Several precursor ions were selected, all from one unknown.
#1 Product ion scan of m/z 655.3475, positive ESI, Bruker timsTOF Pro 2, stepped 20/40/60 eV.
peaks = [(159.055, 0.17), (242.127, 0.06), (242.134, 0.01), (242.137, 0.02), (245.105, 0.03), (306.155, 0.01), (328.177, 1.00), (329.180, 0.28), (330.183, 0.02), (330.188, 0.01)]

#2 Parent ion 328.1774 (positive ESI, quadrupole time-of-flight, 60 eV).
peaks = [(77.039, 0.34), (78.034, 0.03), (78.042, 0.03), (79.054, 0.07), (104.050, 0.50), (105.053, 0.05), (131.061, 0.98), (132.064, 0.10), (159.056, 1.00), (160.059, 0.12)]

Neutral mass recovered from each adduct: 327.1701 from 655.3475 as [2M+H]+; 327.1701 from 328.1774 as [M+H]+.
FORMULA: C17H21N5O2
FRAGMENTS: from the [2M+H]+ precursor, 328.177 C17H22N5O2+; 242.127 C14H16N3O+; 159.055 C9H7N2O+
SMILES: Cc1ccn2cc(C(=O)N3CCC(N4CCNC4=O)CC3)nc2c1
